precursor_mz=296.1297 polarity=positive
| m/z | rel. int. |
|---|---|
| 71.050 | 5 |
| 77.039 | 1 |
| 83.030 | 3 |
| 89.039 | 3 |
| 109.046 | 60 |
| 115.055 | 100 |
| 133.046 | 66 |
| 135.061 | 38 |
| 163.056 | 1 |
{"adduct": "[M+H]+", "candidate_formulas": "C15H18FNO4 (+1.5 ppm), C11H23ClN3O2P (+2.7 ppm), C13H15F2N5O (-6.9 ppm), C13H17F4NO2 (+9.8 ppm); 28 CHNOPSFCl formulas within 10 ppm", "formula": "C15H18FNO4", "precursor_ion": "C15H19FNO4+", "smiles": "O=C(O)C(CNC(=O)C1CCCO1)Cc1cccc(F)c1", "instrument": "Bruker timsTOF Pro 2", "collision_energy": "60 eV", "ccs": "162.9"}
